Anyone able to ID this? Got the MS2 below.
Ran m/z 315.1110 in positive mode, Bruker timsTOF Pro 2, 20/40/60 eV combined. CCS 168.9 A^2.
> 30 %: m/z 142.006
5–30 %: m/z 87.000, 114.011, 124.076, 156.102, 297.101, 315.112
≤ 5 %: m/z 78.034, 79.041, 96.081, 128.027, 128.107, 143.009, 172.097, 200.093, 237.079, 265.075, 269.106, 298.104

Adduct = [M+H]+
Neutral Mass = 314.1033
Precursor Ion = C14H20ClN2O4+
Fragments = 297.101 C14H18ClN2O3+; 156.102 C8H14NO2+; 142.006 C6H5ClNO+; 124.076 C7H10NO+; 114.011 C5H5ClN+
Neutral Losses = H2O (water) to 297.101
Formula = C14H19ClN2O4
Rdbe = 6
Groups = carboxylic acid; amide; methoxy; piperidine; aryl chloride
Smiles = COCC1(C(=O)O)CCCN(C(=O)c2cc(Cl)cn2C)C1
Name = 1-(4-chloro-1-methyl-1H-pyrrole-2-carbonyl)-3-(methoxymethyl)piperidine-3-carboxylic acid
